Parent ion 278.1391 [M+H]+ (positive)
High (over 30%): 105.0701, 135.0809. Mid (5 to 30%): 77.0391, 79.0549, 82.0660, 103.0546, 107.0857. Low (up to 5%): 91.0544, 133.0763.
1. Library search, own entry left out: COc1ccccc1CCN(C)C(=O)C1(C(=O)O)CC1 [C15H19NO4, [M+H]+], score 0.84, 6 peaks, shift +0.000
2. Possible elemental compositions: C15H19NO4 (+1.5 ppm), C13H16FN5O (-7.5 ppm), C6H18F3N7S (+7.8 ppm), C15H20ClN3 (-9.9 ppm); 15 CHNOPSFCl formulas within 10 ppm
3. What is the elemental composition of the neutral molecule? C15H19NO4
4. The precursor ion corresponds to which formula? C15H20NO4+
5. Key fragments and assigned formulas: 135.0809 C9H11O+, 105.0701 C8H9+, 103.0546 C8H7+, 82.0660 C5H8N+, 79.0549 C6H7+
6. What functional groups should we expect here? carboxylic acid, amide, benzene ring
7. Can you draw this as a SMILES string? Cc1ccc(OCC(=O)NC2(C(=O)O)CCC2)c(C)c1
8. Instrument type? Bruker timsTOF Pro 2
9. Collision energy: 40 eV
10. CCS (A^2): 165.1
